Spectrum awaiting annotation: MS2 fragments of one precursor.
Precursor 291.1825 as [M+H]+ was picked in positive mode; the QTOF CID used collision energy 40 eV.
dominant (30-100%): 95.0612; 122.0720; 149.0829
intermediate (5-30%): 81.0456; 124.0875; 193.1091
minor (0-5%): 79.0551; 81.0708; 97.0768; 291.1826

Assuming [M+H]+, what neutral mass results? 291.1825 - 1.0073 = 290.1752 Da.
Candidates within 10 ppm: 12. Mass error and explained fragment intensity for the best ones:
C12H23FN4O3 -0.7 ppm, 100%
C13H27N2O3P -2.4 ppm, 100%
C15H22N4O2 +3.3 ppm, 100%
C8H19FN10O +8.6 ppm, 100%
Equal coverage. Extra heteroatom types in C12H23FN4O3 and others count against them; C15H22N4O2 stands (+3.3 ppm, RDBE 7).
What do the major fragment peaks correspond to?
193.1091 C9H13N4O+, loss of C6H10O
149.0829 C7H9N4+, loss of C8H14O2
124.0875 C6H10N3+, loss of C9H13NO2
122.0720 C6H8N3+, loss of C9H15NO2
95.0612 C5H7N2+, loss of C10H16N2O2
Fragment-to-structure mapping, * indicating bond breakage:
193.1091 *CCN(*)C(=O)c1cc(C)nc(NC)n1
124.0875 *c1cc(C)nc(NC)n1
122.0720 *c1cc(C)nc(NC)n1
95.0612 *c1cc(C)nc(*)n1
Best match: N,4-dimethyl-6-(octahydro-2H-1,4-benzoxazine-4-carbonyl)pyrimidin-2-amine (C15H22N4O2), SMILES CNc1nc(C)cc(C(=O)N2CCOC3CCCCC32)n1
